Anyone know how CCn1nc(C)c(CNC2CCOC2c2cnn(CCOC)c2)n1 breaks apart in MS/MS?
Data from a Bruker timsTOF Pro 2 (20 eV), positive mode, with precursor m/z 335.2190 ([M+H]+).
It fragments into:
335.219: 999; 317.209: 937; 124.088: 862; 305.210: 576; 195.112: 514; 139.088: 246; 194.130: 221
Ion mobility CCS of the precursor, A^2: 180.9
